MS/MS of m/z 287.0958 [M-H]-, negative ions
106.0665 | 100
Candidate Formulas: C13H20O5S (-0.2 ppm), C16H17ClN2O (+0.5 ppm), C8H21ClN4O3S (+2.7 ppm), C11H17ClF4N2 (+5.0 ppm), C9H13F5N4O (+7.4 ppm); 39 CHNOPSFCl formulas within 10 ppm
Formula: C16H17ClN2O
Smiles: Cc1cnccc1CC(=O)NC(C)c1ccccc1Cl
Instrument: Bruker timsTOF Pro 2
Collision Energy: 40 eV
Ccs: 168.7
